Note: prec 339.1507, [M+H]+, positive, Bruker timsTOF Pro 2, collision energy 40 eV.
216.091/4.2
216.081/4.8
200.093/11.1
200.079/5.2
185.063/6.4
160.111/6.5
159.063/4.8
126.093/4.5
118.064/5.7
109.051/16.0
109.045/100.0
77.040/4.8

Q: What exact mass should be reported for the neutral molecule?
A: 338.1442
Q: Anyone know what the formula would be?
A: C17H20F2N2O3
Q: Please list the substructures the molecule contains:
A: amide; benzene ring
Q: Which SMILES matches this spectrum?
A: Cc1cccc(OC(F)F)c1NC(=O)C(=O)NCC1CC=CCC1
